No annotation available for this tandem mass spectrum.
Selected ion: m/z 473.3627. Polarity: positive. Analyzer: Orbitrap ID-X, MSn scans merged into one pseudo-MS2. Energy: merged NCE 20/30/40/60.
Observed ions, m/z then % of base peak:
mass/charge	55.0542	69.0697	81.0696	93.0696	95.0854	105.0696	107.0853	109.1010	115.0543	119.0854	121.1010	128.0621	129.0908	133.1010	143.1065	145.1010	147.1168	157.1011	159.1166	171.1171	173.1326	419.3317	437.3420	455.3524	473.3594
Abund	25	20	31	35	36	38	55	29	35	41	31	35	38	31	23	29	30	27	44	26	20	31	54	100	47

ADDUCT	[M+H-2H2O]+
FORMULA	C30H52O6
SMILES	C1(C(CO)CCC(O)C(C)(C)O)CCC2(C)C3=C(CC(O)C12C)C1(C)CC(O)C(O)C(C)(C)C1CC3
NAME	Fasciculol C
